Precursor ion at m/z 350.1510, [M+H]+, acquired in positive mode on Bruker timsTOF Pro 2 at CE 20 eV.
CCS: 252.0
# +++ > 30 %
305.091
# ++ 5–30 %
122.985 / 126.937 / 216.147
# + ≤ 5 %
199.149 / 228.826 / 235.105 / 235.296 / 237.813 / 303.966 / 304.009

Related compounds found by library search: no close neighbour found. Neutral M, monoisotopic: 349.1426. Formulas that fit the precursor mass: C9H24FN5O6S (+1.7 ppm), C19H24ClNO3 (-2.1 ppm), C20H19N3O3 (+3.1 ppm), C12H26F2NO6P (-8.2 ppm); 64 CHNOPSFCl formulas within 10 ppm. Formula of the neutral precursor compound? C20H19N3O3. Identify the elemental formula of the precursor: C20H20N3O3+. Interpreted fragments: 305.091 C18H13N2O3+. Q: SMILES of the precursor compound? COc1nc(C(=O)Nc2ccccc2C(=O)N(C)C)cc2ccccc12.
